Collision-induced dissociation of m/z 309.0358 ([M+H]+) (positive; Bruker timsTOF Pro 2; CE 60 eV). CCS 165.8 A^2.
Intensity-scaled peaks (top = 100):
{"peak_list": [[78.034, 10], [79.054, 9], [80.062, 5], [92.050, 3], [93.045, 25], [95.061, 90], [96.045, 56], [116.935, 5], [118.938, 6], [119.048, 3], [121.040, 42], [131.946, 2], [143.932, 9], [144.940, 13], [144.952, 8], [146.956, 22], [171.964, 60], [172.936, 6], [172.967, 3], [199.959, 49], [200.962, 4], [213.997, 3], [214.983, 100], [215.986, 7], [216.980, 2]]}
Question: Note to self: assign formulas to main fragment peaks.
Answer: 214.983 C7H8BrN2O+, 171.964 C5H5BrN2+, 95.061 C5H7N2+
Question: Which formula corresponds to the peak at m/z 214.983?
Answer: C7H8BrN2O+
Question: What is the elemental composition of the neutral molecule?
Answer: C12H13BrN4O
Question: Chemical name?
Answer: 4-bromo-3-(propan-2-yl)-N-(pyridin-4-yl)-1H-pyrazole-5-carboxamide
Question: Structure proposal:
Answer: CC(C)c1n[nH]c(C(=O)Nc2ccncc2)c1Br
